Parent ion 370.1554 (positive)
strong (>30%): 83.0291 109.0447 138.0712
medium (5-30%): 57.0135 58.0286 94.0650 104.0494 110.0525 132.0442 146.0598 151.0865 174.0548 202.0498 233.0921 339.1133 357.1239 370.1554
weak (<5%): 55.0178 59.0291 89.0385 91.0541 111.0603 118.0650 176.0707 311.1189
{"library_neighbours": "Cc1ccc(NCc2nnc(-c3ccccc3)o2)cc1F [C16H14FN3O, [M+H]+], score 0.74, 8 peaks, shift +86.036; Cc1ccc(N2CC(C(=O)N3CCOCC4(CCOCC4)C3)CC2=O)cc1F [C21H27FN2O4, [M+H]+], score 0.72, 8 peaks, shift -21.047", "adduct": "[M+H]+", "neutral_mass": "369.1489", "formula": "C20H20FN3O3", "precursor_ion": "C20H21FN3O3+", "diagnostic_ions": "109.0447 = fluorobenzyl", "rdbe": "12", "groups": "amide; lactam; benzene ring; aryl fluoride", "smiles": "CNC(=O)c1cccc(NC(=O)C2CC(=O)N(c3ccc(F)c(C)c3)C2)c1", "instrument": "Orbitrap ID-X, MSn scans merged into one pseudo-MS2", "collision_energy": "merged NCE 20/30/40/60"}
